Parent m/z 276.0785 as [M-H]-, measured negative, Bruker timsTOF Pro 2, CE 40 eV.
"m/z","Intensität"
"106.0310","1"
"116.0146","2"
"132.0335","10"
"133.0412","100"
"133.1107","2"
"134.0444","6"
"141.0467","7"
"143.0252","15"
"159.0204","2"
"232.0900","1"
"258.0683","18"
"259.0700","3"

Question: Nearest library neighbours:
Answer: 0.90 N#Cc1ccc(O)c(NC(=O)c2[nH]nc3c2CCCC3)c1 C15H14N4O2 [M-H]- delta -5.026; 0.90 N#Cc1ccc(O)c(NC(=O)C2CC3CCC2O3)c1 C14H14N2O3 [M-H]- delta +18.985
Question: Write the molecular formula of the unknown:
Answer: C16H11N3O2
Question: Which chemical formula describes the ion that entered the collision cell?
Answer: C16H10N3O2-
Question: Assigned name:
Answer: N-(5-cyano-2-hydroxyphenyl)-1H-indole-7-carboxamide
Question: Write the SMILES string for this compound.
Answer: N#Cc1ccc(O)c(NC(=O)c2cccc3cc[nH]c23)c1
